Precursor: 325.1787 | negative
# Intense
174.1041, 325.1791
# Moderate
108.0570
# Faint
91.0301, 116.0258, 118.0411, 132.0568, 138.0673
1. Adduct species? [M-H]-
2. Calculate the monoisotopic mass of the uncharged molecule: 326.1855
3. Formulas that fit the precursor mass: C14H31O6P (+0.5 ppm), C14H31FN2OS2 (-0.6 ppm), C17H22N6O (+1.4 ppm), C17H30N2S2 (+2.9 ppm), C10H27N6O4P (+8.7 ppm); 33 CHNOPSFCl formulas within 10 ppm
4. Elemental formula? C17H22N6O
5. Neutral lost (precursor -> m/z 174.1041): C7H9N3O
6. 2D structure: CC(C)(C)c1ccc(C#N)c(NCC2CCOC2c2ncn[nH]2)n1
7. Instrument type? Bruker timsTOF Pro 2
8. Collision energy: 20/40/60 eV combined
9. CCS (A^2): 184.2
